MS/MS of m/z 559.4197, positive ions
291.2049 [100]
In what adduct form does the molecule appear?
[2M+Na]+
Calculate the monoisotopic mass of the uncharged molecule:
268.2151
What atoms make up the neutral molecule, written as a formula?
C15H28N2O2
Fragment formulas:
291.2049 C15H28N2NaO2+
MS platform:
Bruker timsTOF Pro 2
Which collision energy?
20/40/60 eV combined
Collision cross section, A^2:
238.7
